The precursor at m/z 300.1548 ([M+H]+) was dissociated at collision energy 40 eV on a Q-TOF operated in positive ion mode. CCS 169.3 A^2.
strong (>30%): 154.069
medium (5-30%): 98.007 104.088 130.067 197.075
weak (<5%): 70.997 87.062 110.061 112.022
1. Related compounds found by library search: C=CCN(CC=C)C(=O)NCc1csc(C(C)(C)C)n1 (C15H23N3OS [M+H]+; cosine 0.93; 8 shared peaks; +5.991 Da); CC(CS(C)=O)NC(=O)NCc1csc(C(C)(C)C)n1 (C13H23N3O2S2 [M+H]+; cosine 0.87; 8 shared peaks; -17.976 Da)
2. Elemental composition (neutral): C14H22FN3OS
3. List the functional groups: urea, pyrrolidine, thiazole
4. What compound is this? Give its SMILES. CC(C)(C)c1nc(CNC(=O)N2CCCC2CF)cs1
